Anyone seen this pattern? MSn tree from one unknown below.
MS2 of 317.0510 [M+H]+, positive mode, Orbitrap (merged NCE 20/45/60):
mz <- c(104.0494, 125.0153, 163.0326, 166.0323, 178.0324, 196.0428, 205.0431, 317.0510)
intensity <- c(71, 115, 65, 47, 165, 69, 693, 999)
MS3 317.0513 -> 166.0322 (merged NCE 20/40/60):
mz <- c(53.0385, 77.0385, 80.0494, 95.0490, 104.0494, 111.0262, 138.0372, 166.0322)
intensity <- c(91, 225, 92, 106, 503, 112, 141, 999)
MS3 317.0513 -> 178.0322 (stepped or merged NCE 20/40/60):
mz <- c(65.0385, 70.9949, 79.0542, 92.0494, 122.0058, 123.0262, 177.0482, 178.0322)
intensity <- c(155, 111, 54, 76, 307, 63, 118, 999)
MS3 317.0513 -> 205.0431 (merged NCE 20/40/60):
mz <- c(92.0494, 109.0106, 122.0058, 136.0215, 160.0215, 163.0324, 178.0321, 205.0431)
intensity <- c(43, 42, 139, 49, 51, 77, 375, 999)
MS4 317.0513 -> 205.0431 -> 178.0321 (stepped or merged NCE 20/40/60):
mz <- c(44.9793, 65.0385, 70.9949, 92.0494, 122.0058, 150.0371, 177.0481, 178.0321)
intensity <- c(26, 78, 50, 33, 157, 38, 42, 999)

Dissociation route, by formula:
C16H14ClN2OS+ -(C6H5Cl)-> C10H9N2OS+ -(CHN)-> C9H8NOS+
Composition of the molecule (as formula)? C16H13ClN2OS. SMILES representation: c1(Cc2nc3sc4c(c3c(=O)[nH]2)CCC4)ccc(Cl)cc1.
